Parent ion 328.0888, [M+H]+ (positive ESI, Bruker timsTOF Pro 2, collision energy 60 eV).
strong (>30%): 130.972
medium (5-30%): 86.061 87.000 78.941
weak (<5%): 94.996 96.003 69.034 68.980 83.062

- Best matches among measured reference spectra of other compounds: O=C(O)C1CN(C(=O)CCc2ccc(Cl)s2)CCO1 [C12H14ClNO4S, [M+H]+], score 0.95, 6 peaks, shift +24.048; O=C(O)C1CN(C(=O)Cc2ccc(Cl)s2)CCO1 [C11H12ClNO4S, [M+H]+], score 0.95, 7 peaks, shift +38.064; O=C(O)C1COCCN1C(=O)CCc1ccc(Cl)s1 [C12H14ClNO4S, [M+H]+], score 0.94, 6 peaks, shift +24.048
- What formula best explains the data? C14H18ClN3O2S
- Structure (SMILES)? n1oc(CCCNC(=O)Cc2ccc(Cl)s2)nc1C(C)C
